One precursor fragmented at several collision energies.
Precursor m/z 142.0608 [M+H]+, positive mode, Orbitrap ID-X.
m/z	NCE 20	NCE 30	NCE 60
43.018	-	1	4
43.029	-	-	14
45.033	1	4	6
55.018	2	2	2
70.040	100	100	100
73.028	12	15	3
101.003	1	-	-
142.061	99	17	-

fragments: 73.028 C3H5O2+, 70.040 C2H4N3+
formula: C5H7N3O2
smiles: O=C(O)CCn1cncn1
